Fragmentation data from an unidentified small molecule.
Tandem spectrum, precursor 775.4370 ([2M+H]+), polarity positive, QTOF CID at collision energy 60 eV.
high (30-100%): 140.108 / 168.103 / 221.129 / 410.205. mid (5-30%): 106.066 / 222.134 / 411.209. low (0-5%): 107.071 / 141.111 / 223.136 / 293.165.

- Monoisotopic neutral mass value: 387.2158
- Which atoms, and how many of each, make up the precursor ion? C42H59N6O8+
- Annotate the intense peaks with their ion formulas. 221.129 C12H17N2O2+, 168.103 C9H14NO2+, 140.108 C8H14NO+, 106.066 C7H8N+
- Which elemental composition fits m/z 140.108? C8H14NO+
- Which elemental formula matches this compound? C21H29N3O4
- RDBE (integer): 9
- Annotated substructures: amide; benzene ring; morpholine
- Structure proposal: CC(NC(=O)C1CCCC1)C(=O)Nc1ccc(CC(=O)N2CCOCC2)cc1
